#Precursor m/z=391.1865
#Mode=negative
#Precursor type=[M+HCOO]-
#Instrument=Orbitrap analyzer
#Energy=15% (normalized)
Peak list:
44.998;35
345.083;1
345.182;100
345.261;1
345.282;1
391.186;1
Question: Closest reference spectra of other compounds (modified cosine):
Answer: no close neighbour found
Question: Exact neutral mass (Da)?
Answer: 346.1893
Question: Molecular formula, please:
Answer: C19H26N2O4
Question: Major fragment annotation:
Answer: 345.182 C19H25N2O4-
Question: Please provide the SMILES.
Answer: CC(C)(C)C(=O)N1CCC(C(=O)Nc2ccc3c(c2)OCCO3)CC1
